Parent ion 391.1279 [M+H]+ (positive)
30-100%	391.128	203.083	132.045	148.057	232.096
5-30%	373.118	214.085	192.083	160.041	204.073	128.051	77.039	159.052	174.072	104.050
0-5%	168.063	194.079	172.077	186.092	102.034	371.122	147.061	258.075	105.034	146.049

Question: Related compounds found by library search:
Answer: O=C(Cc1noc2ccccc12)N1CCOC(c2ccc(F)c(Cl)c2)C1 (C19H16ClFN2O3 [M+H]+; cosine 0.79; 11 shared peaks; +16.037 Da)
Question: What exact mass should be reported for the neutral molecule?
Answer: 390.1191
Question: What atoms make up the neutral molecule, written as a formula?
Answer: C20H17F3N2O3
Question: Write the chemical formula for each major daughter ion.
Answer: 373.118 C20H16F3N2O2+; 371.122 C20H17F2N2O3+; 232.096 C11H13F3NO+; 214.085 C11H11F3N+; 102.034 C7H4N+; 77.039 C6H5+
Question: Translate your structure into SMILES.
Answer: O=C(Cc1noc2ccccc12)N1CCOC(c2ccccc2C(F)(F)F)C1
Question: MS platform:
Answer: Bruker timsTOF Pro 2
Question: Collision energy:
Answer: 20/40/60 eV combined
